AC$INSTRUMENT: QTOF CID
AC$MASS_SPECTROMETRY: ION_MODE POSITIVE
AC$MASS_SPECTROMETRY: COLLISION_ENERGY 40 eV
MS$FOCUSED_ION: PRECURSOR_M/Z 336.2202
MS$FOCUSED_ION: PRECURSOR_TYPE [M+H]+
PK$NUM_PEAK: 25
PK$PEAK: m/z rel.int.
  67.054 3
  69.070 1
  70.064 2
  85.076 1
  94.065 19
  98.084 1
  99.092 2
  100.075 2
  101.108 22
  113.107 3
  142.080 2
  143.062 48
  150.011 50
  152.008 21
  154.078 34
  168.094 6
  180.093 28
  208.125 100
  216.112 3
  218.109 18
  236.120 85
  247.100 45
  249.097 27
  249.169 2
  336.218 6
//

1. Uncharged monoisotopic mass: 335.2121
2. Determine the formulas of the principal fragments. 247.100 C12H12FN4O+, 236.120 C12H15FN3O+, 218.109 C12H13FN3+, 208.125 C11H15FN3+, 180.093 C9H11FN3+, 154.078 C7H9FN3+, 101.108 C5H13N2+, 94.065 C6H8N+
3. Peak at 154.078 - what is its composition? C7H9FN3+
4. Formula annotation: C17H26FN5O
5. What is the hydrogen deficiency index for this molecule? 7
6. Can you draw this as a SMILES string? CCc1ncnc(N2CCCC(C(=O)N3CCN(C)CC3)C2)c1F
